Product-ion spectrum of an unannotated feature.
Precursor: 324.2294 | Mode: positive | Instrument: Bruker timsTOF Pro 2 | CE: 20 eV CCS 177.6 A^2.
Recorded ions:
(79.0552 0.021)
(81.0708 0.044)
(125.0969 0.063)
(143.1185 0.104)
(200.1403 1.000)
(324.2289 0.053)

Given [M+H]+, one obtains M = 324.2294 - 1.0073 = 323.2221 Da.
Candidate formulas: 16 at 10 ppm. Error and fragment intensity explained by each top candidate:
C10H29N9OS +1.7 ppm, 98%
C17H29N3O3 +3.8 ppm, 100%
C12H27F2N7O -7.4 ppm, 100%
C10H26FN9O2 +8.6 ppm, 100%
Equal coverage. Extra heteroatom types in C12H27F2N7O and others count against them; C17H29N3O3 stands (+3.8 ppm, RDBE 5).
Consistent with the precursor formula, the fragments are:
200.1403 C9H18N3O2+, loss of C8H12O
143.1185 C7H15N2O+, loss of C10H15NO2
125.0969 C8H13O+, loss of C9H17N3O2
81.0708 C6H9+, loss of C11H21N3O3
Identified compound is N-(1-{2-[(4-cyclopropyloxan-4-yl)amino]acetyl}piperidin-3-yl)acetamide; C17H29N3O3; CC(=O)NC1CCCN(C(=O)CNC2(C3CC3)CCOCC2)C1
